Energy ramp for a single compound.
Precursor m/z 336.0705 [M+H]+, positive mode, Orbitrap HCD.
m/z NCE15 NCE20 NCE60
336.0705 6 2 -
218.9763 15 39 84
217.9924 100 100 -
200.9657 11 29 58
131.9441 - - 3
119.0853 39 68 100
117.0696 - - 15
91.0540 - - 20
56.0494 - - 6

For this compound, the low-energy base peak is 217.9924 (C6H9BrN3O+) and the high-energy base peak is 119.0853 (C9H11+).
Q: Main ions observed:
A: 217.9924 C6H9BrN3O+, 200.9657 C6H6BrN2O+, 119.0853 C9H11+, 117.0696 C9H9+, 91.0540 C7H7+
Q: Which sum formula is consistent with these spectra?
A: C15H18BrN3O
Q: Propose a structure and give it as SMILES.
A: Cc1ccc(C(C)NC(=O)c2nn(C)c(C)c2Br)cc1
